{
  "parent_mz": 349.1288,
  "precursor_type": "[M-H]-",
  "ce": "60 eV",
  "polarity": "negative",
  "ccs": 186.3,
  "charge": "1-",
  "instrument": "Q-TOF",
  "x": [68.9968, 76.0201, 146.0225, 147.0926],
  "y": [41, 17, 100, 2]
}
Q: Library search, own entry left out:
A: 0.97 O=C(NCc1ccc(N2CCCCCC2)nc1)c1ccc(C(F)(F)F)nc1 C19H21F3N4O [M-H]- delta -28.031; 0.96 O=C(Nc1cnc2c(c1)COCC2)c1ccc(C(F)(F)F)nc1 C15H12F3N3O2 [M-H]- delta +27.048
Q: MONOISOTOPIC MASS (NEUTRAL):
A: 350.1354
Q: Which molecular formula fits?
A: C17H17F3N4O
Q: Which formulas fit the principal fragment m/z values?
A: 146.0225 C6H3F3N-, 68.9968 CF3-
Q: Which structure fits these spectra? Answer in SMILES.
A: N1(c2cc(CNC(=O)c3ccc(C(F)(F)F)nc3)ccn2)CCCC1
